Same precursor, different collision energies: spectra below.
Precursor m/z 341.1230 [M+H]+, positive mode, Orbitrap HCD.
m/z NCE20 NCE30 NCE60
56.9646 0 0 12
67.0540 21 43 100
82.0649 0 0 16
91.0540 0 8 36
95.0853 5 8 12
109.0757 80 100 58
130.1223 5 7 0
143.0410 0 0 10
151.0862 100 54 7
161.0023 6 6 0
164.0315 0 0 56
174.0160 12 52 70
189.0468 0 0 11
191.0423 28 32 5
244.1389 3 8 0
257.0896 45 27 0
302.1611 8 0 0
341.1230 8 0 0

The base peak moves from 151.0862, C8H11N2O+, at the lowest energy to 67.0540, C5H7+, at the highest.
Q: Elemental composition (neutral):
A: C15H15F3N4O2
Q: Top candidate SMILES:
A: Cc1nc(C2(NC(=O)c3ccc(C(F)(F)F)nc3)CCCC2)no1
